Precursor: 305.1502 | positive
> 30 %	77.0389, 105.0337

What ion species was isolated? [M+H]+
Molecular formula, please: C16H20N2O4
Annotate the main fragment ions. 105.0337 C7H5O+; 77.0389 C6H5+
Anything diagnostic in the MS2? 105.0337 = benzoyl; 77.0389 = phenyl
Report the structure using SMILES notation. O=C(CCCNC(=O)c1ccccc1)NC(C(=O)O)C1CC1
Common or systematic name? 2-cyclopropyl-2-[4-(phenylformamido)butanamido]acetic acid
Instrument: Bruker timsTOF Pro 2
CE: 60 eV
Collision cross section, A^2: 175.9
